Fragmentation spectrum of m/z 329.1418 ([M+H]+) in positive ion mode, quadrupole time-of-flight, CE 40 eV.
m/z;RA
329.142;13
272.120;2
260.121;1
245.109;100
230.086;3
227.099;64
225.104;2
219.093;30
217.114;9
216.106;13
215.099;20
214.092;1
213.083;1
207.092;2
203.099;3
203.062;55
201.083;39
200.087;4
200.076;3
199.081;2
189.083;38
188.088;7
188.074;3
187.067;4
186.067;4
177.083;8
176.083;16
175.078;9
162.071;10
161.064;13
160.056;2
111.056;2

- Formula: C17H17FN4O2
- Identify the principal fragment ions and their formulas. 245.109 C14H14FN2O+; 227.099 C14H12FN2+; 219.093 C12H12FN2O+; 215.099 C13H12FN2+; 203.062 C11H8FN2O+; 201.083 C12H10FN2+; 189.083 C11H10FN2+; 161.064 C10H8FN+
- What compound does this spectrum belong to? (3R,5R)-1-(6-fluoro-2-methylquinolin-4-yl)-5-(5-methyl-1,3,4-oxadiazol-2-yl)pyrrolidin-3-ol
- SMILES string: Cc1cc(N2CC(O)CC2c2nnc(C)o2)c2cc(F)ccc2n1
